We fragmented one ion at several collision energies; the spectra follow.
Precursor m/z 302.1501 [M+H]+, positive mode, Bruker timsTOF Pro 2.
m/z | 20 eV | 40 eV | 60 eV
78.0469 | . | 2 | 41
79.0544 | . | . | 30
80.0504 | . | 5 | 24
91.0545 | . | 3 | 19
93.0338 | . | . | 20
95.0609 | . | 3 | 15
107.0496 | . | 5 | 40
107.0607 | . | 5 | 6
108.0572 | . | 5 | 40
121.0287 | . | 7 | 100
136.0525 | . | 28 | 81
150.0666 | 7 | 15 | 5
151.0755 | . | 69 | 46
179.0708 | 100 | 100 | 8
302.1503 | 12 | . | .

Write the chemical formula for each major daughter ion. 179.0708 C10H11O3+, 151.0755 C9H11O2+, 150.0666 C7H8N3O+, 136.0525 C6H6N3O+, 108.0572 C5H6N3+, 107.0496 C7H7O+, 95.0609 C5H7N2+, 91.0545 C7H7+
Candidate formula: C16H19N3O3
Give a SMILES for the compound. COc1cc(C)c(C(=O)N2CCc3[nH]ncc3C2)cc1OC
